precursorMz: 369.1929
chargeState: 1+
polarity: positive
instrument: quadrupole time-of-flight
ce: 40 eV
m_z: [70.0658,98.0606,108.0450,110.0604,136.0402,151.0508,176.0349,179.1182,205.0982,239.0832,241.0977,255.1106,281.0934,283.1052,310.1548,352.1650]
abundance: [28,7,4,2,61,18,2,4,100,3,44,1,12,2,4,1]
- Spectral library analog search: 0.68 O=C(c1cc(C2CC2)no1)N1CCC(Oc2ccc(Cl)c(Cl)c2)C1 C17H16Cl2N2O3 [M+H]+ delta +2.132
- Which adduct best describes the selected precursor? [M+H]+
- what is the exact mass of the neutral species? 368.1848
- Suggest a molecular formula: C20H24N4O3
- Predicted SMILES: Cn1cc(C(N)=O)cc1C(=O)Nc1ccc(CCC(=O)N2CCCC2)cc1
